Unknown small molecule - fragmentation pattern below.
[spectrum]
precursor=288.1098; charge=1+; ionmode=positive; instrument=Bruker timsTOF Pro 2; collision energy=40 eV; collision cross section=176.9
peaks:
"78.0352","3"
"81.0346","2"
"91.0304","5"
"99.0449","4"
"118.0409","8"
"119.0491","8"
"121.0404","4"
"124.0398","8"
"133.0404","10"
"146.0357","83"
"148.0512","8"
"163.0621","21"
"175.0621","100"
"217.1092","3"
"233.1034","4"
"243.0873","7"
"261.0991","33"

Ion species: [M+H]+
Which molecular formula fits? C13H13N5O3
What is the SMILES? O=C(NCC1(C(=O)O)CC1)c1ccc(-n2cncn2)nc1
Name: 1-({[6-(1H-1,2,4-triazol-1-yl)pyridin-3-yl]formamido}methyl)cyclopropane-1-carboxylic acid
